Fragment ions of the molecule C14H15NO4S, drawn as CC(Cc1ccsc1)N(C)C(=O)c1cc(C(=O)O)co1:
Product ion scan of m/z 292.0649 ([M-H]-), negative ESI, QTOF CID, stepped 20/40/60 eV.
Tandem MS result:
96.046,5%
124.040,14%
208.044,8%
248.075,100%
292.065,3%
